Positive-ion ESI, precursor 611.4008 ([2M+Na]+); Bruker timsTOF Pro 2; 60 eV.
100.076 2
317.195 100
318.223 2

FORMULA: C15H26N4O2
FRAGMENTS: 317.195 C15H26N4NaO2+
SMILES: CC(C)C(=O)NC1CCCCC1Cc1nn(C)c(=O)n1C
